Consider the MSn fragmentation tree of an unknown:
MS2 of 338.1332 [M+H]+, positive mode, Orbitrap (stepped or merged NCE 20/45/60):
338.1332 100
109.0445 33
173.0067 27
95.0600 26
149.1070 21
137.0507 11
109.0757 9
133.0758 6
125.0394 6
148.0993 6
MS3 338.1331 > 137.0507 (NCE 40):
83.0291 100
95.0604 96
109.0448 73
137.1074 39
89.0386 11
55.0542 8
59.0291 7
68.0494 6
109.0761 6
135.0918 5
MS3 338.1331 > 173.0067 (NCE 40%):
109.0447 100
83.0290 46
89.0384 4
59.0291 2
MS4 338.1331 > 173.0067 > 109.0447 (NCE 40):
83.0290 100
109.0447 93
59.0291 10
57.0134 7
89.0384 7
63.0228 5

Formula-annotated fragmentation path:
C16H21FN3O2S+ -(C9H15N3)-> C7H6FO2S+ -(O2S)-> C7H6F+
Which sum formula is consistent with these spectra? C16H20FN3O2S. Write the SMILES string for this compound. Cc1cc(F)ccc1S(=O)(=O)N1CCCC(c2cnn(C)c2)C1.
